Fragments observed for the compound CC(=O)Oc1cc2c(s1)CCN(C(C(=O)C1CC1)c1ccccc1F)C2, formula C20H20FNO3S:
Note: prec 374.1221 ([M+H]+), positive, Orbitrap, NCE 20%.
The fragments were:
strong	206.0973
medium	332.1113	374.1210
weak	177.0709
